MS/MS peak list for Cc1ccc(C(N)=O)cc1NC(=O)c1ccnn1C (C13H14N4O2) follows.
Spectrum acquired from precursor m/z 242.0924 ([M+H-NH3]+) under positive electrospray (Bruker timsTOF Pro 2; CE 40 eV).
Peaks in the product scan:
M/Z,I(rel),Ion
109.040,1.00,C5H5N2O+
77.038,0.08,C6H5+
104.050,0.07,C7H6N+
143.073,0.05,
160.039,0.03,C9H6NO2+
132.045,0.03,C8H6NO+
144.081,0.03,
170.072,0.03,C10H8N3+
95.061,0.02,
171.079,0.02,
Ion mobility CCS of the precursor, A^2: 154.1
